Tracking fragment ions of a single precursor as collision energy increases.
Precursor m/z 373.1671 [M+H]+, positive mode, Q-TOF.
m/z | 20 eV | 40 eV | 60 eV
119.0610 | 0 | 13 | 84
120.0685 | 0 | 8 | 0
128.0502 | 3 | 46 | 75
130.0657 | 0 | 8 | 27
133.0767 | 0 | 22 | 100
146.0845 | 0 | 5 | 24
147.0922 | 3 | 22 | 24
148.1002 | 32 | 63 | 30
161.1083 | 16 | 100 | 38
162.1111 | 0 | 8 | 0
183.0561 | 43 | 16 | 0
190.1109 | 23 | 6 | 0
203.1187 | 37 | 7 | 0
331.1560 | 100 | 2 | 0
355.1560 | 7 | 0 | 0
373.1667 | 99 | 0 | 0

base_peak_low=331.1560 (C20H19N4O+); base_peak_high=133.0767 (C8H9N2+)
Fragments: 331.1560 C20H19N4O+; 203.1187 C12H15N2O+; 190.1109 C11H14N2O+; 183.0561 C11H7N2O+; 161.1083 C10H13N2+; 148.1002 C9H12N2+; 147.0922 C9H11N2+; 146.0845 C9H10N2+
Formula: C22H20N4O2
Smiles: CC(=O)N1CCCN(Cc2ncc(-c3ccc(C#N)cc3)o2)c2ccccc21
